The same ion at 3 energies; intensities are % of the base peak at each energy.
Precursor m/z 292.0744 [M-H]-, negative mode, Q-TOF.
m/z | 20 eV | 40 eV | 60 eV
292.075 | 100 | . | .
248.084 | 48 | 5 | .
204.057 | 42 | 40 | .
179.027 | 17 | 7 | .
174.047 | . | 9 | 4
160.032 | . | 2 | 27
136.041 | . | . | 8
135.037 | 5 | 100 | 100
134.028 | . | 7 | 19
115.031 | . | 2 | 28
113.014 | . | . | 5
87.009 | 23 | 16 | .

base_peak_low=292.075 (C13H11FN3O4-); base_peak_high=135.037 (C7H4FN2-)
- What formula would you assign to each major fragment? 248.084 C12H11FN3O2-; 160.032 C8H3FN3-; 135.037 C7H4FN2-; 115.031 C7H3N2-; 87.009 C3H3O3-
- Formula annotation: C13H12FN3O4
- Any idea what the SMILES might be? c1(F)cc(C(=O)N2CCOC(C(=O)O)C2)c2nc[nH]c2c1
